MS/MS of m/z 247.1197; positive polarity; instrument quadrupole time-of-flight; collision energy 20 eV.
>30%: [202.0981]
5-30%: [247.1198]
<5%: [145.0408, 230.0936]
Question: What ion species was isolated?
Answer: [M+H]+
Question: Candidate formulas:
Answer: C7H17F3N4S (-0.7 ppm), C9H15FN4O3 (-1.6 ppm), C12H14N4O2 (+3.0 ppm), C11H18O6 (+8.5 ppm); 11 CHNOPSFCl formulas within 10 ppm
Question: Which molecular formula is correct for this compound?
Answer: C12H14N4O2
Question: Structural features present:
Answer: amide, pyridine, imidazole
Question: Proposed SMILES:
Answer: CCC(NC(=O)c1cnc2ccccn12)C(N)=O
Question: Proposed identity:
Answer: (2R)-2-({imidazo[1,2-a]pyridin-3-yl}formamido)butanamide
